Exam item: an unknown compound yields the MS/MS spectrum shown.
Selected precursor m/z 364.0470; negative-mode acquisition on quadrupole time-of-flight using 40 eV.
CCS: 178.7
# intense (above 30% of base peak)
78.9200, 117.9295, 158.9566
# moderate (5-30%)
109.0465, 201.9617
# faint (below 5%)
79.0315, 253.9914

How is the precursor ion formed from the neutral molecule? [M-H]-
Neutral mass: 365.0539
Identify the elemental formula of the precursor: C16H16BrFN3O-
Q: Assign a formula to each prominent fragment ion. 201.9617 C5H5BrN3O-, 158.9566 C4H4BrN2-, 109.0465 C7H6F-, 78.9200 Br-
What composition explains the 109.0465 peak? C7H6F-
Which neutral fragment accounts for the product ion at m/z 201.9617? C11H11F
Do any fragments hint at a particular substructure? 78.9200 = bromide
Elemental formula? C16H17BrFN3O
Unsaturation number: 9
Groups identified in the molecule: amide; benzene ring; pyrazole; aryl fluoride; aryl bromide
2D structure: Cc1n[nH]c(C(=O)NC2(Cc3cccc(F)c3)CCC2)c1Br
